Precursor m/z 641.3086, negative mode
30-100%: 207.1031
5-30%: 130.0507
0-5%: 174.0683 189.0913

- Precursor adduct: [2M-H]-
- Write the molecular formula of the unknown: C17H23NO5
- What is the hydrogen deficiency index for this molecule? 7
- Putative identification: 4-[5-(4-methoxyphenyl)pentanoyl]morpholine-3-carboxylic acid
- What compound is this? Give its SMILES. COc1ccc(CCCCC(=O)N2CCOCC2C(=O)O)cc1
- MS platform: Bruker timsTOF Pro 2
- CE: 60 eV
- CCS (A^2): 244.0
